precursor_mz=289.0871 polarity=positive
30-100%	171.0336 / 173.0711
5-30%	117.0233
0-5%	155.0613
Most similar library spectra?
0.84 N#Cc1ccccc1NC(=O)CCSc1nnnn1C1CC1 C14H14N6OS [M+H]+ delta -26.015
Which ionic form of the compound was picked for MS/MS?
[M+H]+
Determine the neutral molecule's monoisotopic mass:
288.0793
Formulas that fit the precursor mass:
C12H12N6OS (+1.7 ppm), C17H14F2S (+4.8 ppm), C13H13N4O2P (+7.7 ppm), C8H18ClFN4O2S (-8.6 ppm); 49 CHNOPSFCl formulas within 10 ppm
Molecular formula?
C12H12N6OS
Which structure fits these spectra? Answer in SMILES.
Cn1nnnc1SCCC(=O)Nc1ccccc1C#N
MS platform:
Bruker timsTOF Pro 2
Which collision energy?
20 eV
CCS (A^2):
159.0
